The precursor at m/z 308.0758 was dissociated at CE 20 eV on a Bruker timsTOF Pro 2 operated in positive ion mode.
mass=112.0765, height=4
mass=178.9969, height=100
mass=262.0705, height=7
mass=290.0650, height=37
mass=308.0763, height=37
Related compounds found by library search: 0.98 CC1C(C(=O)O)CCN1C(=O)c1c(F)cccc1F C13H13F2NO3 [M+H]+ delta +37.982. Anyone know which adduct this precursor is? [M+H]+. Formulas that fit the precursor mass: C15H14FNO3S (+2.2 ppm), C7H19ClN3O6P (-4.8 ppm), C12H12F3NO5 (+5.8 ppm); 58 CHNOPSFCl formulas within 10 ppm. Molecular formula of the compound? C15H14FNO3S. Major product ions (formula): 290.0650 C15H13FNO2S+, 262.0705 C14H13FNOS+, 178.9969 C9H4FOS+, 112.0765 C6H10NO+. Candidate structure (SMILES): O=C(O)C1CCCN(C(=O)c2cc3cc(F)ccc3s2)C1.
